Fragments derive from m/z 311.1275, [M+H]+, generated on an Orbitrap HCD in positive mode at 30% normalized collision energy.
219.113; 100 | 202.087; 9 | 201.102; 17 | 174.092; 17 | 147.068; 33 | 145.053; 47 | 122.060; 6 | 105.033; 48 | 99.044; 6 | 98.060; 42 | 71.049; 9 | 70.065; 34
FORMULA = C14H19ClN4O2
CLASS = Benzoic acids and derivatives
GROUPS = amide, benzene ring
NAME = Cl-amidine
SMILES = NC(=O)C(CCCN=C(N)CCl)NC(=O)c1ccccc1
